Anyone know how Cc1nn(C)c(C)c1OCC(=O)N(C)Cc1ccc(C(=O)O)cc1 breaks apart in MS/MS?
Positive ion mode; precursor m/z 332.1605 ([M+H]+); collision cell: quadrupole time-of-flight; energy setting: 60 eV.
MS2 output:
77.0394,0.156(C6H5+)  79.0550,0.114(C6H7+)  90.0472,0.087(C7H6+)  91.0550,0.079(C7H7+)  97.0765,0.153(C5H9N2+)  103.0549,0.055(C8H7+)  105.0349,0.060(C7H5O+)  107.0500,1.000(C7H7O+)  109.0766,0.099(C6H9N2+)  120.0800,0.054(C8H10N+)  125.0715,0.088(C6H9N2O+)  127.0870,0.147(C6H11N2O+)  135.0449,0.636(C8H7O2+)  150.0553,0.245(C8H8NO2+)  164.0711,0.089(C9H10NO2+)  206.0818,0.051(C11H12NO3+)
Collision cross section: 165.4
